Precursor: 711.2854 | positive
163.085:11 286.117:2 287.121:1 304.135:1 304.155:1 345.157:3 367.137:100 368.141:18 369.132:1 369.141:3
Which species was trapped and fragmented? [2M+Na]+. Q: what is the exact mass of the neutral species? 344.1485. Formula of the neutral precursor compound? C17H20N4O4. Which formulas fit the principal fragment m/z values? 367.137 C17H20N4NaO4+, 163.085 C7H12N2NaO+. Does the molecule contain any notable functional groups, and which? amide; benzene ring; piperidine. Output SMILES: CC(=O)NC1CCCN(C(=O)COc2ccc(-c3nnco3)cc2)C1. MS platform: Bruker timsTOF Pro 2. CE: 60 eV. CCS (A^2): 246.5.
